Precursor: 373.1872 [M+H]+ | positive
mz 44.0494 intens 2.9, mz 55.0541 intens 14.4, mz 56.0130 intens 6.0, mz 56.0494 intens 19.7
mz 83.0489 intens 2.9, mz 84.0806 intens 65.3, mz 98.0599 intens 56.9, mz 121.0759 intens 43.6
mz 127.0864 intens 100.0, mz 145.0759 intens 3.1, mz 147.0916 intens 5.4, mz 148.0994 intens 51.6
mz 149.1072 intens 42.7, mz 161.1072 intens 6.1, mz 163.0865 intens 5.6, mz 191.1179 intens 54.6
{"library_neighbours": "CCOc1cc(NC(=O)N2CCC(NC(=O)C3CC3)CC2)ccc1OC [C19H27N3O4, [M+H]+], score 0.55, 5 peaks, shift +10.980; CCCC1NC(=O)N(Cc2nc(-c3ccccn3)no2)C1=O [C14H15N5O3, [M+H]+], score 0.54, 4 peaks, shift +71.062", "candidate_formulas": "C11H26ClFN8O3 (-0.3 ppm), C19H24N4O4 (+0.5 ppm), C14H25ClN8O2 (+2.8 ppm), C18H28O8 (+4.0 ppm), C16H30F2O5S (+4.6 ppm); 36 CHNOPSFCl formulas within 5 ppm", "formula": "C19H24N4O4", "precursor_ion": "C19H25N4O4+", "smiles": "CCC1(C)NC(=O)N(CC(=O)Nc2ccc3c(c2)CCCN3C(C)=O)C1=O", "instrument": "Orbitrap ID-X", "collision_energy": "60% (normalized)"}
